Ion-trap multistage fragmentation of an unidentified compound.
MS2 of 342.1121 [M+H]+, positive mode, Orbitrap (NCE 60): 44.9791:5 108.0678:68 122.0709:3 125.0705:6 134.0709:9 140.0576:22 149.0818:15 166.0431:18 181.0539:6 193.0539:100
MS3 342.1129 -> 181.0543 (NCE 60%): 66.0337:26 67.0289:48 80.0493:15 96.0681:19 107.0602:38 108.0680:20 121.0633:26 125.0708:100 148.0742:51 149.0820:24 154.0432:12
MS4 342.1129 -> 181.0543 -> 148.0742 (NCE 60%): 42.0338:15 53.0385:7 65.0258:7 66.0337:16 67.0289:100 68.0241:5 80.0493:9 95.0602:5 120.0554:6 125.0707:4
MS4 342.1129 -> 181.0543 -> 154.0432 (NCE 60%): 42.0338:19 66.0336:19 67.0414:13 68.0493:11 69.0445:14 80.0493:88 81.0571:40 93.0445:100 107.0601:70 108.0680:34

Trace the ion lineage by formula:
C15H16N7OS+ -(C8H7N3O)-> C7H9N4S+ -(HS)-> C7H8N4+
C15H16N7OS+ -(C8H7N3O)-> C7H9N4S+ -(CHN)-> C6H8N3S+
1. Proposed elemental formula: C15H15N7OS
2. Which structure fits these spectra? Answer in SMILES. Cc1cc(C)n2nc(SCC(=O)NN=Cc3cccnc3)nc2n1
3. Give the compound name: 2-[(5,7-dimethyl[1,2,4]triazolo[1,5-a]pyrimidin-2-yl)sulfanyl]-N'-(3-pyridinylmethylene)acetohydrazide
